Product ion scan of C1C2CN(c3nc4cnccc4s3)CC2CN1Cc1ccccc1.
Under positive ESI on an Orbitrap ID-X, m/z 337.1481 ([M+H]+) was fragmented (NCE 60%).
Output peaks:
mass/charge | Int. | Annotation
65.038 | 27 | C5H5+
91.054 | 999 | C7H7+
137.016 | 260 | C6H5N2S+
164.027 | 29 | C7H6N3S+
202.043 | 45 | C10H8N3S+
204.059 | 237 | C10H10N3S+
245.086 | 63 | C12H13N4S+
337.148 | 23 | C19H21N4S+
